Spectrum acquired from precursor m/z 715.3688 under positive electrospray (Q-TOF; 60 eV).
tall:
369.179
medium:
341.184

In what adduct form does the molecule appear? [2M+Na]+
How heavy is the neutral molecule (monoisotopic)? 346.1893
Predicted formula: C19H26N2O4
Which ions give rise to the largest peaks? 369.179 C19H26N2NaO4+; 341.184 C18H26N2NaO3+
Structure, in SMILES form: CC1(C)CN(C(=O)CN2CCCCC(O)C2=O)Cc2ccccc2O1
